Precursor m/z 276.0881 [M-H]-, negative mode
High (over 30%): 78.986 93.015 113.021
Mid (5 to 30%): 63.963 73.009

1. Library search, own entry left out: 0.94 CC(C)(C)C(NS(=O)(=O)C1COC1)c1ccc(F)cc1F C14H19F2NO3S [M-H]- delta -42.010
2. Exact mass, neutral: 277.0948
3. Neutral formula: C12H17F2NO2S
4. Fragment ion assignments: 113.021 C6H3F2-, 93.015 C6H2F-, 78.986 CH3O2S-, 63.963 O2S-
5. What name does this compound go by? N-[1-(2,4-difluorophenyl)-2,2-dimethylpropyl]methanesulfonamide
6. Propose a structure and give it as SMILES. CC(C)(C)C(NS(C)(=O)=O)c1ccc(F)cc1F
7. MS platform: Bruker timsTOF Pro 2
8. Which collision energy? 40 eV
9. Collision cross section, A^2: 158.2
